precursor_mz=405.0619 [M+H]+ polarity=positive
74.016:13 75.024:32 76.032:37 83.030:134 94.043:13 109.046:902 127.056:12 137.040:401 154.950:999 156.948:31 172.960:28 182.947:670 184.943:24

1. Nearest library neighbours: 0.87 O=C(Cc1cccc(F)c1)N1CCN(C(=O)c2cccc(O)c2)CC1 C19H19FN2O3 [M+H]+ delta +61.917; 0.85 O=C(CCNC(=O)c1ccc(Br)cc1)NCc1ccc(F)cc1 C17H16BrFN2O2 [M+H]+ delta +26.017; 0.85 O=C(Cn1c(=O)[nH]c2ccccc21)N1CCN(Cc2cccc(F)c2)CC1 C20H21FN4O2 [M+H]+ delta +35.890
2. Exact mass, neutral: 404.0536
3. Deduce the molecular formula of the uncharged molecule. C19H18BrFN2O2
4. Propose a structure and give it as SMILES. Cc1cc(F)cc(C(=O)N2CCN(C(=O)c3ccc(Br)cc3)CC2)c1
5. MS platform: Bruker timsTOF Pro 2
6. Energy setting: 60 eV
7. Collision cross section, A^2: 194.7
